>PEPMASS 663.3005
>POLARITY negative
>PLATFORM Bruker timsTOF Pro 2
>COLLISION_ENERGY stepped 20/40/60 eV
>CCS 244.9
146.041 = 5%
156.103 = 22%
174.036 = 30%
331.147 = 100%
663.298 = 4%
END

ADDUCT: [2M-H]-
FORMULA: C18H21FN2O3
FRAGMENTS: 331.147 C18H20FN2O3-; 174.036 C10H5FNO-; 156.103 C8H14NO2-; 146.041 C9H5FN-
SMILES: O=C(O)CCC1CCCCN1C(=O)Cc1c[nH]c2cc(F)ccc12
